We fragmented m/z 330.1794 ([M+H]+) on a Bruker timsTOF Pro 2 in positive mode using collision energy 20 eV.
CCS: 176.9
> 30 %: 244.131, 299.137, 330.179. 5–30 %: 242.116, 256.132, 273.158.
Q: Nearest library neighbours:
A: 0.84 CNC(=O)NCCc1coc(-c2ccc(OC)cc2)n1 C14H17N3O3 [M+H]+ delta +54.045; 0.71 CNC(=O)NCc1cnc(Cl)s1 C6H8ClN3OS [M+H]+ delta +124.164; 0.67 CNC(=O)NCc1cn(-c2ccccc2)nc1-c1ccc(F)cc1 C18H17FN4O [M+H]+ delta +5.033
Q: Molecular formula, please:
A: C16H22F3N3O
Q: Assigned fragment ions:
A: 299.137 C15H18F3N2O+; 244.131 C13H17F3N+; 242.116 C13H15F3N+
Q: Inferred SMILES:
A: CNC(=O)NCC1CCCN(C)C1c1ccc(C(F)(F)F)cc1
